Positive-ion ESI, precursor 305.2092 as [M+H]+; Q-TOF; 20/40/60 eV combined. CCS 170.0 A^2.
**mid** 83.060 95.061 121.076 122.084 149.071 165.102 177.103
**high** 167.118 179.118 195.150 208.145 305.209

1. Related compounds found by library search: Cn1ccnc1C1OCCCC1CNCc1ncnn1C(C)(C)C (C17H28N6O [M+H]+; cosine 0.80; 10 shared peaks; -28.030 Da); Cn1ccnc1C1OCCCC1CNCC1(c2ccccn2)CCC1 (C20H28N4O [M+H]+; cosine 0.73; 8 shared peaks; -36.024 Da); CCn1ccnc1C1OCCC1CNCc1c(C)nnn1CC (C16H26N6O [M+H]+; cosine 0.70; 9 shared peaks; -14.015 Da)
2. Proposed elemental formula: C15H24N6O
3. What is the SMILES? CCn1nncc1CNCC1CCCOC1c1nccn1C
4. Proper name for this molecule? [(1-ethyl-1H-1,2,3-triazol-5-yl)methyl]({[(2R,3S)-2-(1-methyl-1H-imidazol-2-yl)oxan-3-yl]methyl})amine
